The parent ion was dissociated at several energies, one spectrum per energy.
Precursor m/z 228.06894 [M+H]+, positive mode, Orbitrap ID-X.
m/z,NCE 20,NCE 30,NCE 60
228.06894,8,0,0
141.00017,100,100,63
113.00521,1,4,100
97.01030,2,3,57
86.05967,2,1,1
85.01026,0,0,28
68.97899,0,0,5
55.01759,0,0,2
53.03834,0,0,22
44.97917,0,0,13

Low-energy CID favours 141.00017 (C6H5O2S+), whereas high-energy CID favours 113.00521 (C5H5OS+).
formula: C10H13NO3S
smiles: O=C(O)c1ccc(CN2CCOCC2)s1
